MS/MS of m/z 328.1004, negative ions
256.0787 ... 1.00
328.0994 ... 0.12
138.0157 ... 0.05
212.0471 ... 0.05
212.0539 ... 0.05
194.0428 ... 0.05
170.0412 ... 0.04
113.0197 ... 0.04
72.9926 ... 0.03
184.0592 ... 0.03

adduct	[M-H]-
neutral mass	329.1075
candidate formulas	C13H26Cl2NO2P (-0.4 ppm), C15H17F2NO5 (+0.6 ppm), C10H20FN3O6S (+6.1 ppm); 57 CHNOPSFCl formulas within 10 ppm
formula	C15H17F2NO5
fragments	256.0787 C12H12F2NO3-, 212.0539 C10H8F2NO2-, 194.0428 C10H6F2NO-, 138.0157 C7H2F2N-, 113.0197 C6H3F2-
smiles	O=C(O)CCN(Cc1ccc(F)c(F)c1)C(=O)C1COCCO1
instrument	Bruker timsTOF Pro 2
collision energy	stepped 20/40/60 eV
ccs	184.3
